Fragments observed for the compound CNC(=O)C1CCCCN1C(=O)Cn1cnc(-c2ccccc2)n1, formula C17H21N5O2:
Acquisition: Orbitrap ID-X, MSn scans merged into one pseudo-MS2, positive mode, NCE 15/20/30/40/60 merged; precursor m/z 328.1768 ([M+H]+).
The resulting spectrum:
low [below 5%]: 41.039 [C3H5+] 82.065 [C5H8N+] 100.039 80.049 [C5H6N+] 56.049 [C3H6N+] 81.057 [C5H7N+] 42.034 [C2H4N+]
mid [5-30%]: 183.113 [C9H15N2O2+] 158.071 [C9H8N3+] 95.049 [C6H7O+] 297.134 [C16H17N4O2+] 77.039 [C6H5+] 51.023 [C4H3+] 140.071 [C7H10NO2+] 68.049 [C4H6N+]
high [above 30% of base peak]: 269.140 [C15H17N4O+] 96.081 [C6H10N+] 131.060 104.049 [C7H6N+] 84.081 [C5H10N+]
